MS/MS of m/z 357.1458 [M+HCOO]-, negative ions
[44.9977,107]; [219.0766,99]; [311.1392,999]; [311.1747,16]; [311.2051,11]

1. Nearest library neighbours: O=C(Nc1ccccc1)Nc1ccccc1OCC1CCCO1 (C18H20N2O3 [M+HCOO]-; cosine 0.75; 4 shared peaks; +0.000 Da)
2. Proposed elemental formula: C18H20N2O3
3. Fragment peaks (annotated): 311.1392 C18H19N2O3-, 219.0766 C11H11N2O3-
4. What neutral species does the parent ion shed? CH2O2 (formic acid from the adduct) to 311.1392
5. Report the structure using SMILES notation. COCCNC(=O)c1cccc(NC(=O)Cc2ccccc2)c1
6. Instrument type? Orbitrap ID-X
7. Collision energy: NCE 20
